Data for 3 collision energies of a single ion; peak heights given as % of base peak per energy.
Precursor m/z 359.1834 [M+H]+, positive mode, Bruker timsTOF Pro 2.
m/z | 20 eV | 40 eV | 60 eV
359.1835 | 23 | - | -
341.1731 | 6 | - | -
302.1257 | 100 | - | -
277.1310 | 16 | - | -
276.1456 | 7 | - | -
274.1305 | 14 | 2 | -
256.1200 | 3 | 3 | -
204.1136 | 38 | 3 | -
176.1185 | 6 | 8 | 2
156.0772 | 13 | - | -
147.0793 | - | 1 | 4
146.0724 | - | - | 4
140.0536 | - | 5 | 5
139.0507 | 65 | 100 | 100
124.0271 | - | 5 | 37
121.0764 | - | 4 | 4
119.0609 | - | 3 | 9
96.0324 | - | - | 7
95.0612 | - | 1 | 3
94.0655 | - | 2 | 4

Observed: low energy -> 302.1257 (C14H16N5O3+) base peak; high energy -> 139.0507 (C6H7N2O2+) base peak.
1. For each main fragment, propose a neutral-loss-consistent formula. 302.1257 C14H16N5O3+; 277.1310 C13H17N4O3+; 274.1305 C13H16N5O2+; 204.1136 C11H14N3O+; 156.0772 C6H10N3O2+; 139.0507 C6H7N2O2+
2. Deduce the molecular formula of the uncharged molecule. C17H22N6O3
3. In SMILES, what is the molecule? COc1cc(C(=O)NC2CC(=O)N(C3CC3)C2c2ccnn2C)nn1C
